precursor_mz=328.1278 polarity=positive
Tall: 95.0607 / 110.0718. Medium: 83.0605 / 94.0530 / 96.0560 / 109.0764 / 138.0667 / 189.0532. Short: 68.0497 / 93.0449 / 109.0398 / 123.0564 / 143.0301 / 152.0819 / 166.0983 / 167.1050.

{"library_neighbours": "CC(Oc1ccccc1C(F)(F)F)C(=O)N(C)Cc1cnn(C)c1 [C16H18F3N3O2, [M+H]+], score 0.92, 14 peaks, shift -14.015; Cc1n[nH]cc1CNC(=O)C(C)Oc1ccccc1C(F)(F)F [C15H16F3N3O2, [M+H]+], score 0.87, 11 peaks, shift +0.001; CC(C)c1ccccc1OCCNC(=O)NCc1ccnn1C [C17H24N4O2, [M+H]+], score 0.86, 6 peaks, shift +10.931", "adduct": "[M+H]+", "formula": "C15H16F3N3O2", "precursor_ion": "C15H17F3N3O2+", "fragments": "110.0718 C5H8N3+, 96.0560 C4H6N3+, 95.0607 C5H7N2+", "smiles": "c1cccc(OC(C)C(=O)NCc2cnn(C)c2)c1C(F)(F)F", "instrument": "Bruker timsTOF Pro 2", "collision_energy": "40 eV", "ccs": "174.3"}
